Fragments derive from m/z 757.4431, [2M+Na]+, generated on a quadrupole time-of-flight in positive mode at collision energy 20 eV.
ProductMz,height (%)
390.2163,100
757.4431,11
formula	C22H29N3O2
fragments	390.2163 C22H29N3NaO2+
